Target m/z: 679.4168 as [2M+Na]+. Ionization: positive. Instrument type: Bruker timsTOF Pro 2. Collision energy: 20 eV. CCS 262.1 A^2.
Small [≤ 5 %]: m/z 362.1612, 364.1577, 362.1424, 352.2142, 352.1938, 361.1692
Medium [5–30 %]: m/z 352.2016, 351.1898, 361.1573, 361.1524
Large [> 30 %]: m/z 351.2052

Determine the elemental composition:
C20H28N2O2
Formula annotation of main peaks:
351.2052 C20H28N2NaO2+
